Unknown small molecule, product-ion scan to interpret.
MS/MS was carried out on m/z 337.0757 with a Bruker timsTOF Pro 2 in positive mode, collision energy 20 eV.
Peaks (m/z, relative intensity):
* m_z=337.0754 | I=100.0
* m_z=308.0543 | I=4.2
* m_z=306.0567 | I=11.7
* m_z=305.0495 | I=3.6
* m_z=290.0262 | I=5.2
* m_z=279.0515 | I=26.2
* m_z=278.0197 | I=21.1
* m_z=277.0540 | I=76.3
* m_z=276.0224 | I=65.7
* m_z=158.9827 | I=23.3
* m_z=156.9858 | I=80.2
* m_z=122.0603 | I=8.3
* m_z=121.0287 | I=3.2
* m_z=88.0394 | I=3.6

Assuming [M+H]+, what neutral mass results? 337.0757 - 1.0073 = 336.0684 Da.
How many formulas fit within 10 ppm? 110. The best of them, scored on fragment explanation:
C12H15F2N2O5P -0.7 ppm, 77%
C11H11F3N4O5 +0.8 ppm, 77%
C17H12N4O2S +1.0 ppm, 77%
C16H14ClFN2O3 +2.2 ppm, 77%
Candidates C16H14ClFN2O3 and C11H11F3N4O5 explain the spectrum equally; C16H14ClFN2O3 is correct (+2.2 ppm, RDBE 10).
Reading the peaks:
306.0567 C15H12ClFN2O2+, loss of CH3O
277.0540 C14H11ClFN2O+, loss of C2H4O2
276.0224 C14H8ClFNO2+, loss of C2H7NO
156.9858 C7H3ClFO+, loss of C9H12N2O2
122.0603 C7H8NO+, loss of C9H7ClFNO2
Thus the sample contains 5-chloro-2-fluoro-N-{4-[methoxy(methyl)carbamoyl]phenyl}benzamide (C16H14ClFN2O3), drawn as c1cc(NC(=O)c2cc(Cl)ccc2F)ccc1C(=O)N(C)OC.
